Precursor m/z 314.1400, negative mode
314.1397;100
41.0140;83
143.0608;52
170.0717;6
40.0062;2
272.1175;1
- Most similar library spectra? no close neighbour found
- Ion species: [M-H]-
- Which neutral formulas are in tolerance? C11H21N7O2S (-1.5 ppm), C11H18F5N5 (-3.0 ppm), C19H17N5 (-3.6 ppm); 16 CHNOPSFCl formulas within 5 ppm
- Formula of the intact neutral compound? C19H17N5
- Note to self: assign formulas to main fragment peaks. 170.0717 C10H8N3-, 143.0608 C9H7N2-, 41.0140 CHN2-
- functional_groups: aniline nitrogen; nitrile; guanidine; benzene ring; pyridine
- Enter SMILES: CC(N=C(NC#N)Nc1cccc2ncccc12)c1ccccc1
- Instrument: Orbitrap ID-X
- Energy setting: NCE 20
